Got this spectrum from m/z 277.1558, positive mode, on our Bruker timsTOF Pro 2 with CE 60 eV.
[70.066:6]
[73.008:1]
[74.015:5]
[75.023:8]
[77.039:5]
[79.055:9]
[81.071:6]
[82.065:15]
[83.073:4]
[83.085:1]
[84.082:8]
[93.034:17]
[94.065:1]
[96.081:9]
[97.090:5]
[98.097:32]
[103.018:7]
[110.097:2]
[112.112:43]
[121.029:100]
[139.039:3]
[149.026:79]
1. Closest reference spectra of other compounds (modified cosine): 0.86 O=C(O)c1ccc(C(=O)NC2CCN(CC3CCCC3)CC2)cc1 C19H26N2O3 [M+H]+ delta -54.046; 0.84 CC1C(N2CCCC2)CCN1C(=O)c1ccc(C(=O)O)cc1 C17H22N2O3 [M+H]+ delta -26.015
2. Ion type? [M+H]+
3. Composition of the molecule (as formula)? C15H20N2O3
4. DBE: 7
5. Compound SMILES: CC1CCC(CNC(=O)c2ccc(C(=O)O)cc2)N1C
